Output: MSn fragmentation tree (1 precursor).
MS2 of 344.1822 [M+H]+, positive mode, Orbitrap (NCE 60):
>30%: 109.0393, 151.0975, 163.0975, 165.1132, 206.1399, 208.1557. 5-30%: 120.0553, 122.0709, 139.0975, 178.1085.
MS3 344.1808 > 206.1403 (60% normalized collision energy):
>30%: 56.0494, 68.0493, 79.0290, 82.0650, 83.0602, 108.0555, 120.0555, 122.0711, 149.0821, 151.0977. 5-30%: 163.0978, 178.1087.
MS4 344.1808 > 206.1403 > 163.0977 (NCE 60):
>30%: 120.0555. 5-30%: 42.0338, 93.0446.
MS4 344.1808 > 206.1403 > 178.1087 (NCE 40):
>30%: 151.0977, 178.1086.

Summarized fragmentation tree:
C16H22N7O2+ -(C6H6N2O2)-> C10H16N5+ -(C2H5N)-> C8H11N4+
C16H22N7O2+ -(C6H6N2O2)-> C10H16N5+ -(C2H4)-> C8H12N5+
FORMULA	C16H21N7O2
SMILES	CN(C)c1ccc(N2CCN(C(=O)COc3ncccn3)CC2)nn1
